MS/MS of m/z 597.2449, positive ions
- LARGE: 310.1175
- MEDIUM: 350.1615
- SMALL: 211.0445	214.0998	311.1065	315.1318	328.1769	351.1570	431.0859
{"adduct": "[2M+Na]+", "neutral_mass": "287.1270", "formula": "C15H17N3O3", "precursor_ion": "C30H34N6NaO6+", "groups": "carboxylic acid, amide, benzene ring, pyrazole", "smiles": "n1cccn1-c1ccc(C(=O)NC(C)C(C)C(=O)O)cc1", "instrument": "Bruker timsTOF Pro 2", "collision_energy": "40 eV", "ccs": "237.0"}
